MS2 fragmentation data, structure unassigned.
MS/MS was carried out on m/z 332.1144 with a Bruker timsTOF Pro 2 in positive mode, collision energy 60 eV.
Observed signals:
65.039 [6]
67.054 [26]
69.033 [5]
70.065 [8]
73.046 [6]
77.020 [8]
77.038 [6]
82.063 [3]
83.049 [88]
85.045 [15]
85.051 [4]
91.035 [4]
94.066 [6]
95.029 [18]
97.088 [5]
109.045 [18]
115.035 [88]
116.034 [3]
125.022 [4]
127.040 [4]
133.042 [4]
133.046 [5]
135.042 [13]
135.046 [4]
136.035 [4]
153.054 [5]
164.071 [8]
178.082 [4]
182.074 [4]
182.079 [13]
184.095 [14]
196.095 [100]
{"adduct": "[M+H]+", "formula": "C12H20F3NO4S", "smiles": "C1CC(C(O)C(F)(F)F)CCN1S(=O)(=O)CC1CCOC1"}
